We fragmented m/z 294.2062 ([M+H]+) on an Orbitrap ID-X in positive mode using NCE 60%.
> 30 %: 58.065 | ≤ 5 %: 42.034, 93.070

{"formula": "C17H27NO3", "precursor_ion": "C17H28NO3+", "fragments": "58.065 C3H8N+", "smiles": "C1CC=C(C)CCC2C(CN(C)C)C(=O)OC2C2OC12C", "name": "DMAPT"}
